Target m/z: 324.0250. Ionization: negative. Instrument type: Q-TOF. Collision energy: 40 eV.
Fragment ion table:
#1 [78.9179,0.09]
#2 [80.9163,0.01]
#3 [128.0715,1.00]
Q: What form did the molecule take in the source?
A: [M-H]-
Q: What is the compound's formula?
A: C14H16BrNO3
Q: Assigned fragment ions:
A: 128.0715 C6H10NO2-; 78.9179 Br-
Q: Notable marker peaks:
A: 78.9179 = bromide
Q: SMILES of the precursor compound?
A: CC1(C(=O)O)CCN(C(=O)Cc2ccccc2Br)C1
Q: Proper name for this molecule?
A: 1-[2-(2-bromophenyl)acetyl]-3-methylpyrrolidine-3-carboxylic acid
